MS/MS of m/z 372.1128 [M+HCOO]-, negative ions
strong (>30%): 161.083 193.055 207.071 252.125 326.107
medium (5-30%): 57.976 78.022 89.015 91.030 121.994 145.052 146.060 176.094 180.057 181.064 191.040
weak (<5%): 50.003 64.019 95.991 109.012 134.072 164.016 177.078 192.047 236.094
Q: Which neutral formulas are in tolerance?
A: C11H17F4N5S (+1.6 ppm), C8H18F5N5OS (-1.9 ppm), C16H17N5OS (-2.4 ppm); 24 CHNOPSFCl formulas within 5 ppm
Q: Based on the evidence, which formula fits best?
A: C16H17N5OS
Q: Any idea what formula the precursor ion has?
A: C17H18N5O3S-
Q: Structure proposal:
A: CC(C)c1nnc2ccc(SCC(=O)Nc3ccccc3)nn12
Q: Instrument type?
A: Orbitrap ID-X, MSn scans merged into one pseudo-MS2
Q: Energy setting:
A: NCE 15/20/40/60 merged
